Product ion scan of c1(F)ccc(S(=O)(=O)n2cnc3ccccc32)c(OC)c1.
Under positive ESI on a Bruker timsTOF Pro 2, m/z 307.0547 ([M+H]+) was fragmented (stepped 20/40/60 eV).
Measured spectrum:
strong (>30%): 95.0294 189.0022
medium (5-30%): 74.0153 75.0232 77.0388 97.0450 110.0165 113.0401 141.0351 190.9988 307.0554
weak (<5%): 82.0215 93.0337
